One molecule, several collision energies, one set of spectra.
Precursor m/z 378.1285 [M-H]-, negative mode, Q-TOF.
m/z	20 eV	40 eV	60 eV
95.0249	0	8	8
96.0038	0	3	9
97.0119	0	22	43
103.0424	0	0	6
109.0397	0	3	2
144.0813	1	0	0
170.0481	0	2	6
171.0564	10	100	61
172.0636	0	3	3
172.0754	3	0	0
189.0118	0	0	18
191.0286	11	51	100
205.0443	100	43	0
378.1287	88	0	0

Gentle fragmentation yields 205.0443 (C10H9N2OS-) as the main ion, while stronger fragmentation makes 191.0286 (C9H7N2OS-) the main ion.
formula	C21H21N3O2S
smiles	c12sc3ncnc(OCC(=O)NC4CCCc5ccccc54)c3c1CCC2
